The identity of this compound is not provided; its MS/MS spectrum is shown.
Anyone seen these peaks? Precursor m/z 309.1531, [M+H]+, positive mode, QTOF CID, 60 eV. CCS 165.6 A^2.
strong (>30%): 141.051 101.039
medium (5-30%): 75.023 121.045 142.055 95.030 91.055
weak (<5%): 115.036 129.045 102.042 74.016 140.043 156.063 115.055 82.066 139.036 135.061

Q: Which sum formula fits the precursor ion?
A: C15H19F2N4O+
Q: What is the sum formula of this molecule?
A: C15H18F2N4O
Q: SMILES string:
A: C1(O)(Cn2ccnn2)CCN(Cc2c(F)ccc(C)c2F)C1
